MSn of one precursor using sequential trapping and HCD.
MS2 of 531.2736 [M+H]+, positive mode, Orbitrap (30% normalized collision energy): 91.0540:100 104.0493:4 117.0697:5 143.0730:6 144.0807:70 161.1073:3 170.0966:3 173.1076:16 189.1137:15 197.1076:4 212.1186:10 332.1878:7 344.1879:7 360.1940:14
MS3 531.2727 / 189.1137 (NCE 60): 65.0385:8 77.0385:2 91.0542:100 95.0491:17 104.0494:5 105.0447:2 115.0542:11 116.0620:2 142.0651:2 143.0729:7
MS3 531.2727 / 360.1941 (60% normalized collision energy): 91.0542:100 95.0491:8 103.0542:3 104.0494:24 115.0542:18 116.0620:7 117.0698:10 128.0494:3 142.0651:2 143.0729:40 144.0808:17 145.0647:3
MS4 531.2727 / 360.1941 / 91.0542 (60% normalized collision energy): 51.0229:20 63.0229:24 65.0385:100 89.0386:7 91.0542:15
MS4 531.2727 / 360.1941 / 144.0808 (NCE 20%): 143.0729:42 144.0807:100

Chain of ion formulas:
C30H31N10+, minus C20H18N6 gives C10H13N4+
C30H31N10+, minus C10H9N3 gives C20H22N7+, minus C13H15N7 gives C7H7+
1. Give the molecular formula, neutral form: C30H30N10
2. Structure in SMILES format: n1nc(CN(Cc2cn(Cc3ccccc3)nn2)Cc2cn(Cc3ccccc3)nn2)cn1Cc1ccccc1
